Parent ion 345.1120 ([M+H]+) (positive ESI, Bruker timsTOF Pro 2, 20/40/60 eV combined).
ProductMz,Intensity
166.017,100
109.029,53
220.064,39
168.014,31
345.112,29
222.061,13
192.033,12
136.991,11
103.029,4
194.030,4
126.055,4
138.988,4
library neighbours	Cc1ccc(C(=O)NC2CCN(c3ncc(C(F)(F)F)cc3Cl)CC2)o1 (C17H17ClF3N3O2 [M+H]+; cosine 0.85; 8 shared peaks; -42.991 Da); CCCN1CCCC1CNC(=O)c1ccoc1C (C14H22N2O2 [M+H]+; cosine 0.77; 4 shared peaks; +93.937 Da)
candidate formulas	C20H18F2OS (+0.2 ppm), C17H17ClN4O2 (+2.1 ppm), C11H16N6O7 (-9.7 ppm); 92 CHNOPSFCl formulas within 10 ppm
formula	C17H17ClN4O2
fragments	220.064 C11H11ClN3+, 192.033 C9H7ClN3+, 166.017 C7H5ClN3+, 136.991 C6H2ClN2+, 109.029 C6H5O2+
groups	amide; nitrile; pyridine; piperidine; furan; aryl chloride
smiles	Cc1ccc(C(=O)NC2CCN(c3ncc(C#N)cc3Cl)CC2)o1
